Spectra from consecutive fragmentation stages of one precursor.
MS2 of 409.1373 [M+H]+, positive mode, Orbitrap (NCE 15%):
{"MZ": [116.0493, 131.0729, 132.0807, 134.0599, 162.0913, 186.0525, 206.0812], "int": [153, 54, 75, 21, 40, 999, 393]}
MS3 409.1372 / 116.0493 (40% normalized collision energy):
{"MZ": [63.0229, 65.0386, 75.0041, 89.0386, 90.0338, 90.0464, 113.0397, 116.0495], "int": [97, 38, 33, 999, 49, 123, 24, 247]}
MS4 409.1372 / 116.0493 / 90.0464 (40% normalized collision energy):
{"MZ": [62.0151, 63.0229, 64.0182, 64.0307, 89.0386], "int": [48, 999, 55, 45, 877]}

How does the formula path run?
C20H20F3N2O4+, minus C12H14F3NO4 gives C8H6N+, minus CN gives C7H6+
Q: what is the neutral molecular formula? C20H19F3N2O4
Assigned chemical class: Benzene and substituted derivatives / Trifluoromethylbenzenes
Report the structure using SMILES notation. CON=C(C(=O)OC)c1ccccc1CON=C(C)c1cccc(C(F)(F)F)c1
State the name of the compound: Trifloxystrobin
